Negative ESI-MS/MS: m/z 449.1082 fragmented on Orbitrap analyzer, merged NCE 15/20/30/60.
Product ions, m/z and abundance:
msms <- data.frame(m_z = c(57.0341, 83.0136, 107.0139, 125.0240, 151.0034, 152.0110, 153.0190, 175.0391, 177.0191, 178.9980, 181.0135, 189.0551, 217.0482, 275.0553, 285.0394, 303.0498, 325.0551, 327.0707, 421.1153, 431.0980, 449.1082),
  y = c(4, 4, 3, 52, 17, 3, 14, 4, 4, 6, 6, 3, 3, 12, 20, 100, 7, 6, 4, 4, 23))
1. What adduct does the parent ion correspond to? [M-H]-
2. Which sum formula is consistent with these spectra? C21H22O11
3. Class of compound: Flavonoid glycosides
4. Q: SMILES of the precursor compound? CC1OC(Oc2cc(O)c3c(c2)OC(c2ccc(O)c(O)c2)C(O)C3=O)C(O)C(O)C1O
5. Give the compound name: Taxifolin 7-O-rhamnoside
